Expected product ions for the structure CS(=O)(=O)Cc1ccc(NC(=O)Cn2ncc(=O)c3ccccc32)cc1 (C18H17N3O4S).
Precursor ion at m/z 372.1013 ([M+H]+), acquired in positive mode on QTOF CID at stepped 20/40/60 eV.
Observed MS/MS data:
372.1023 100 C18H18N3O4S+
147.0614 58
118.0657 52 C8H8N+
132.0449 52 C8H6NO+
292.1085 49 C17H14N3O2+
159.0559 46 C9H7N2O+
119.0729 42 C8H9N+
106.0655 11 C7H8N+
146.0603 6 C9H8NO+
91.0544 5 C7H7+
104.0496 5 C7H6N+
148.0587 4
92.0611 3 C7H8+
148.0720 3
92.0498 3 C6H6N+
105.0570 3 C7H7N+
77.0390 3 C6H5+
105.0337 2 C7H5O+
